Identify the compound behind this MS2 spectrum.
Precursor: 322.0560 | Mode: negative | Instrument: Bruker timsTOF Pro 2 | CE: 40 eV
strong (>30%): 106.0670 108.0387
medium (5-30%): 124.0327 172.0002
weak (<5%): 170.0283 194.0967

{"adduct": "[M-H]-", "formula": "C15H14FNO4S", "smiles": "c1(C(=O)O)cc(S(=O)(=O)N(C)c2ccccc2)c(F)cc1C"}
